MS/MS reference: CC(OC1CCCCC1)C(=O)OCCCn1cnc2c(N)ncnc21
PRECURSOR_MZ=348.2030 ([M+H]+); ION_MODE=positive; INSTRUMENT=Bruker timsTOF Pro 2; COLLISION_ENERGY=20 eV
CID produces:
- +++ [30-100%]: 176.094, 266.125, 348.204
- ++ [5-30%]: 194.104
- + [0-5%]: 83.086, 131.071
